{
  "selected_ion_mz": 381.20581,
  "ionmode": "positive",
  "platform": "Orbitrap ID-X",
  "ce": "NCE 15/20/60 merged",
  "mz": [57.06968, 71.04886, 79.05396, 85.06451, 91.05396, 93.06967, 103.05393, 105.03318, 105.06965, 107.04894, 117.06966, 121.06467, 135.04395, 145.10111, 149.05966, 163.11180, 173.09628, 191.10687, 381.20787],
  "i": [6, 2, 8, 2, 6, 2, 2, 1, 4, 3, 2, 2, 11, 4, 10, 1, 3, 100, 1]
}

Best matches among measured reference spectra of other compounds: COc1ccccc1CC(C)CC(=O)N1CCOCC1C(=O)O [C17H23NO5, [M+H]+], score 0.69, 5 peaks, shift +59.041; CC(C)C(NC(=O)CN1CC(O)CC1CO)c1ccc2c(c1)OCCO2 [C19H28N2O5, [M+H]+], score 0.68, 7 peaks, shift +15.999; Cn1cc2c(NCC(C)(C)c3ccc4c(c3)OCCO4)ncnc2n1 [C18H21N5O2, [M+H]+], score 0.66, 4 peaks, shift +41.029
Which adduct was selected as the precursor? [M+H]+
Elemental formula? C24H28O4
Any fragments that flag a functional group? 57.06968 = butyl cation
Metabolite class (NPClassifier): Polyketides / Cyclic polyketides / Phthalide derivatives
Identify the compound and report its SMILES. CCCC=C1OC(=O)C2=C1CCC1C3C=C4C(=O)OC(=CCCC)C4(CC3)C21
Can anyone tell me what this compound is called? Levistilide A
Where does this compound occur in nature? Ligusticum striatum, Ligusticum sinense and others
